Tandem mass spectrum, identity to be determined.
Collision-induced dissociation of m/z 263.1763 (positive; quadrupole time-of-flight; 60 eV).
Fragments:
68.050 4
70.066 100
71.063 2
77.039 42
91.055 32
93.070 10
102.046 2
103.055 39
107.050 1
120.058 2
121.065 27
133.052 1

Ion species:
[M+H]+
Composition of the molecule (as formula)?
C15H22N2O2
Annotated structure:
CCOc1cccc(CCNC(=O)C2CCCN2)c1
